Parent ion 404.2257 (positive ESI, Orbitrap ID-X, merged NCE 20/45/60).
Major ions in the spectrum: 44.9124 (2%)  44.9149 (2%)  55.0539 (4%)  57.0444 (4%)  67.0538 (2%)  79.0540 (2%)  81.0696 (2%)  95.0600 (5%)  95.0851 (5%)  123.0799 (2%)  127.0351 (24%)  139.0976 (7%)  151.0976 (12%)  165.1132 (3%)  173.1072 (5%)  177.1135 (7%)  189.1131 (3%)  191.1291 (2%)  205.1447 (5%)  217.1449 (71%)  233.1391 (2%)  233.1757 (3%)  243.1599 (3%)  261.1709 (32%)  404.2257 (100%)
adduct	[M+H]+
neutral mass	403.2184
precursor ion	C21H28F2N5O+
fragments	261.1709 C14H21N4O+; 217.1449 C12H17N4+; 205.1447 C11H17N4+; 177.1135 C9H13N4+; 151.0976 C7H11N4+; 139.0976 C6H11N4+; 127.0351 C7H5F2+; 95.0851 C7H11+
formula	C21H27F2N5O
rdbe	10
groups	amide; aniline nitrogen; benzene ring; piperidine; pyrimidine; aryl fluoride
smiles	CCNc1cc(N2CCCC(CCC(=O)NCc3cc(F)cc(F)c3)C2)ncn1
